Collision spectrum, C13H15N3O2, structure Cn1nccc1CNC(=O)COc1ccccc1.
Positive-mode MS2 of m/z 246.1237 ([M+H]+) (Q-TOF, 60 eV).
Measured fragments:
BEGIN PEAKS
(68.0496 : 7)
(69.0449 : 2)
(77.0387 : 7)
(81.0450 : 11)
(82.0526 : 19)
(83.0605 : 36)
(93.0451 : 4)
(95.0605 : 100)
(96.0560 : 13)
(110.0717 : 18)
(123.0556 : 11)
END PEAKS
